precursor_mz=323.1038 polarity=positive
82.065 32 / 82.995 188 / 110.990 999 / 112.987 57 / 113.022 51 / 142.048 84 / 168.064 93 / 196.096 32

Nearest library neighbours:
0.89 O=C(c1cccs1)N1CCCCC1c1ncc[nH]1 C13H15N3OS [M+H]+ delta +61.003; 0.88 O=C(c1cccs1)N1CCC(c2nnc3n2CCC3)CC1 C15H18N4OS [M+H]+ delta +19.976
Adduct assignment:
[M+H]+
Formulas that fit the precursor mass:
C12H20Cl2N4O2 (+0.6 ppm), C13H17F3N2O2S (+0.7 ppm), C9H21Cl2FN4O3 (-3.0 ppm), C16H16F2N2OS (+4.3 ppm), C18H14F4O (-4.8 ppm); 71 CHNOPSFCl formulas within 10 ppm
Which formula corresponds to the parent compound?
C13H17F3N2O2S
Which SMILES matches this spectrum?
C(F)(F)(F)C(O)CN1CCC(NC(=O)c2ccsc2)CC1
MS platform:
Bruker timsTOF Pro 2
Energy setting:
60 eV
CCS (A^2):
168.0
